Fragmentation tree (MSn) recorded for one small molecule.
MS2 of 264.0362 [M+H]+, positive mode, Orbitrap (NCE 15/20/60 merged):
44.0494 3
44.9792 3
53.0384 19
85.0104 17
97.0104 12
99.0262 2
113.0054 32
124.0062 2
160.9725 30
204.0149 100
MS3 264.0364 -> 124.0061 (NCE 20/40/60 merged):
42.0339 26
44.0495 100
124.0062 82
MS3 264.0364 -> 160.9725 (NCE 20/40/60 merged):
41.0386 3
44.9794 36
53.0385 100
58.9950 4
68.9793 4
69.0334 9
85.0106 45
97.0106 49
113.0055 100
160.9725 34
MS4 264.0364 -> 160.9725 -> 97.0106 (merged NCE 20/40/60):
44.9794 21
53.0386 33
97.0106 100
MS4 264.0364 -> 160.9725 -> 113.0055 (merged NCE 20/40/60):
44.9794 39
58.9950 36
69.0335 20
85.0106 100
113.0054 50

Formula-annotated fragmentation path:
C9H14NO4S2+ -(C7H8OS)-> C2H6NO3S+
C9H14NO4S2+ -(C4H9NO2)-> C5H5O2S2+ -(O2S)-> C5H5S+
C9H14NO4S2+ -(C4H9NO2)-> C5H5O2S2+ -(OS)-> C5H5OS+
Suggest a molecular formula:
C9H13NO4S2
Translate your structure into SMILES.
C(CC(=O)O)N(C)S(=O)(=O)c1ccc(C)s1
